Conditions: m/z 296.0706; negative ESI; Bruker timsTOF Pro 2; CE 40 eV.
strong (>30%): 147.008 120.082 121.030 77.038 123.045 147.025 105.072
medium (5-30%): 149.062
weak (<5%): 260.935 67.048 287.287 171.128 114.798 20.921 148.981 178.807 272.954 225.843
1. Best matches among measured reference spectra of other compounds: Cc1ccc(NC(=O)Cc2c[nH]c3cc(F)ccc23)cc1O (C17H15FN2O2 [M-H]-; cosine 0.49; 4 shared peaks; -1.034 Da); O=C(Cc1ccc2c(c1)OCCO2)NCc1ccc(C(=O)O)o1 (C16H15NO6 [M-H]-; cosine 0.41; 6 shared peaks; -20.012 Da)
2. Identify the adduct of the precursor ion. [M-H]-
3. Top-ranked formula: C14H16ClNO4
4. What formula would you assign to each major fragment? 147.008 C8H3O3-, 123.045 C7H7O2-, 121.030 C7H5O2-
5. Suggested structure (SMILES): CC(OCC1CC1)C(=O)Nc1ccc(Cl)c(C(=O)O)c1
